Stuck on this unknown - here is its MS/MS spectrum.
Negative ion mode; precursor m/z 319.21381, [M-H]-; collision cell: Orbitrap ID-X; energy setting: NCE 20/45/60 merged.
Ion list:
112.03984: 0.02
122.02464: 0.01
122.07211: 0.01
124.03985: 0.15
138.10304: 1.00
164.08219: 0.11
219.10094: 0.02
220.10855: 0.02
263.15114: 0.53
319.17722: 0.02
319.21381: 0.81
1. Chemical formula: C17H28N4O2
2. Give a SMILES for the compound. CN1CC(C(=O)Nc2cc(C(C)(C)C)nn2C(C)(C)C)CC1=O
